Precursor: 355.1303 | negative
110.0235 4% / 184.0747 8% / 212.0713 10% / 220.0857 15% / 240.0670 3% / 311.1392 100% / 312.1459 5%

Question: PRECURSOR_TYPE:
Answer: [M-H]-
Question: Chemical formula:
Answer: C19H20N2O5
Question: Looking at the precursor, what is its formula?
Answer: C19H19N2O5-
Question: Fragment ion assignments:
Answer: 311.1392 C18H19N2O3-; 240.0670 C14H10NO3-; 220.0857 C11H12N2O3-; 212.0713 C13H10NO2-; 110.0235 C5H4NO2-
Question: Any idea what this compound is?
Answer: 5-{[1-oxo-3-phenyl-1-(pyrrolidin-1-yl)propan-2-yl]carbamoyl}furan-3-carboxylic acid
Question: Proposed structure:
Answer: O=C(O)c1coc(C(=O)NC(Cc2ccccc2)C(=O)N2CCCC2)c1
Question: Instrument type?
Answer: Bruker timsTOF Pro 2
Question: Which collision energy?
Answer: 20 eV
Question: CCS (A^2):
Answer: 209.9
